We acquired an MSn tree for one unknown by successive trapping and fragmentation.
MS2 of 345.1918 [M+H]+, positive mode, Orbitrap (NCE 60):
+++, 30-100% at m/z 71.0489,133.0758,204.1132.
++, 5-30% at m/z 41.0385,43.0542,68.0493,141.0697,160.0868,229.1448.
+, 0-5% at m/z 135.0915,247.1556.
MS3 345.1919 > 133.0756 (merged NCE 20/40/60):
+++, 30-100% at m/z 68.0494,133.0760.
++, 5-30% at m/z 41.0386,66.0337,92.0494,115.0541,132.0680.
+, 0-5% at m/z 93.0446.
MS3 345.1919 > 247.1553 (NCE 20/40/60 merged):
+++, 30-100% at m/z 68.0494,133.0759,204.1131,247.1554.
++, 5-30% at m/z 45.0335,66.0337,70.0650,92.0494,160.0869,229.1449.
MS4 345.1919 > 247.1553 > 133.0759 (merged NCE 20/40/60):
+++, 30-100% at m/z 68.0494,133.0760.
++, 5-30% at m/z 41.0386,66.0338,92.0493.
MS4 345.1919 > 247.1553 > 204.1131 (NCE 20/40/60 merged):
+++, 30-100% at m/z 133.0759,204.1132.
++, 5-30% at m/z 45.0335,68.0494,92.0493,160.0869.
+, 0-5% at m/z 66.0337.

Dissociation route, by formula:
C18H25N4O3+ -(C10H16N2O3)-> C8H9N2+
C18H25N4O3+ -(C5H6O2)-> C13H19N4O+ -(C5H10N2O)-> C8H9N2+
C18H25N4O3+ -(C5H6O2)-> C13H19N4O+ -(C2H5N)-> C11H14N3O+
What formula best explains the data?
C18H24N4O3
Deduced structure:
N1(C(=O)c2cc(C)nc(C3CC3)n2)CCN(C(=O)C2CCCO2)CC1
